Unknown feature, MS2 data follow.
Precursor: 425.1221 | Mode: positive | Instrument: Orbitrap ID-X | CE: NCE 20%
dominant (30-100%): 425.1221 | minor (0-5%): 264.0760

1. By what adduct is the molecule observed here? [M+H]+
2. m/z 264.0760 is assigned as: C15H10N3O2+
3. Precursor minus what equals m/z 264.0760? C7H6F3N
4. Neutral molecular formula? C22H15F3N4O2
5. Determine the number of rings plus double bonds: 16
6. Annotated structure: Nc1nccc(Oc2ccc3c(C(=O)Nc4cccc(C(F)(F)F)c4)cccc3c2)n1
